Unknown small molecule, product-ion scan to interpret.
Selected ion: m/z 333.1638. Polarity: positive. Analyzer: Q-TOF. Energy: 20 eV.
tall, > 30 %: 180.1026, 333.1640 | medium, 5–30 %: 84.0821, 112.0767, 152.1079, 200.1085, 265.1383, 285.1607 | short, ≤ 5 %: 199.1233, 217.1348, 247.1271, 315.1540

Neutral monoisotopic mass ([M+H]+): 333.1638 - 1.0073 = 332.1565 Da
10 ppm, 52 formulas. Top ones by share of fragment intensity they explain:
C18H24N2O2S +2.0 ppm, 100%
C8H22F2N8O2S +3.2 ppm, 100%
C13H25ClN6S +4.6 ppm, 96%
C15H22F2N2O4 +5.3 ppm, 97%
C11H21FN8OS +6.7 ppm, 100%
Equal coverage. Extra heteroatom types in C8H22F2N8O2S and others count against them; C18H24N2O2S stands (+2.0 ppm, RDBE 8).
Taking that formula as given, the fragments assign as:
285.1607 C17H21N2O2+, loss of methanethiol (CH4S)
265.1383 C14H21N2OS+, loss of C4H4O
200.1085 C13H14NO+, loss of C5H11NOS
180.1026 C10H14NO2+, loss of C8H11NS
152.1079 C9H14NO+, loss of C9H11NOS
112.0767 C6H10NO+, loss of C12H15NOS
84.0821 C5H10N+, loss of C13H15NO2S; tetrahydropyridinium (piperidine type)
The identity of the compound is CSCc1cccc(NC(=O)C2CCCN(C(=O)C3CC3)C2)c1, formula C18H24N2O2S.
